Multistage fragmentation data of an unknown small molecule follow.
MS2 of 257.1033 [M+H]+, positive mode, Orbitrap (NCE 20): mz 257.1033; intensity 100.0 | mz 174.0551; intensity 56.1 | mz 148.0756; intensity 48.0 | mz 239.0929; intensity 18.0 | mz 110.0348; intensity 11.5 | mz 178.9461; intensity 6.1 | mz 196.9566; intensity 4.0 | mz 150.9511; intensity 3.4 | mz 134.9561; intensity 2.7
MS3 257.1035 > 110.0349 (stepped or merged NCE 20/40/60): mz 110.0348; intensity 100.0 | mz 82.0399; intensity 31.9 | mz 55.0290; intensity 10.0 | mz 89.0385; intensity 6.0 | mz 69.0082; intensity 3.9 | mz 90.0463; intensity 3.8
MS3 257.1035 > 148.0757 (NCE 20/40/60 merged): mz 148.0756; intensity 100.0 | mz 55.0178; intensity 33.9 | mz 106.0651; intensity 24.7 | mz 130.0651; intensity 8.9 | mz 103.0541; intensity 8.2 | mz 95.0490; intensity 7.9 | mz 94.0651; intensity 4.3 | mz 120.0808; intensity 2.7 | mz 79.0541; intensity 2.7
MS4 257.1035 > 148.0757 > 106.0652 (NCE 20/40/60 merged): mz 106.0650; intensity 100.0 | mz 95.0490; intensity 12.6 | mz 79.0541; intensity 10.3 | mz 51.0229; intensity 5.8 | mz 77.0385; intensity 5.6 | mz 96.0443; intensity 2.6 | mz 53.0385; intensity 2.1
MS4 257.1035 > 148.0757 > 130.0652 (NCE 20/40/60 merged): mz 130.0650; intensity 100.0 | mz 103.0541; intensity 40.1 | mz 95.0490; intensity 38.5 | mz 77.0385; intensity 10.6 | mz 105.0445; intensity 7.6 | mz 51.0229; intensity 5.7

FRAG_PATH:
C13H13N4O2+ -(C9H9NO)-> C4H4N3O+
C13H13N4O2+ -(C4H3N3O)-> C9H10NO+ -(C2H2O)-> C7H8N+
C13H13N4O2+ -(C4H3N3O)-> C9H10NO+ -(H2O)-> C9H8N+
FORMULA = C13H12N4O2
SMILES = O=C1CCc2cc(C(=O)Nc3ccn[nH]3)ccc2N1
